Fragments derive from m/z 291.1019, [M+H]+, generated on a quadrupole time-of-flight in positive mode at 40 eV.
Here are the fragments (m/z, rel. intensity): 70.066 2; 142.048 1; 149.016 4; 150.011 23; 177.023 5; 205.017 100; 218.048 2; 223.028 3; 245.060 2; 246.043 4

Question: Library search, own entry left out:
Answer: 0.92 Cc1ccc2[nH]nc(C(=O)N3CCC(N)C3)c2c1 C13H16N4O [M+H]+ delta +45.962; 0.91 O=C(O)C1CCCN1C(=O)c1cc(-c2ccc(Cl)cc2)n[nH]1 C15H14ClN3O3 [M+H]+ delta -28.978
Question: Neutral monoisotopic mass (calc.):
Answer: 290.0934
Question: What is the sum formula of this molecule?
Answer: C14H15ClN4O
Question: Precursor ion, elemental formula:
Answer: C14H16ClN4O+
Question: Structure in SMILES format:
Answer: c1cc(-c2cc(C(=O)N3CCC(N)C3)[nH]n2)ccc1Cl
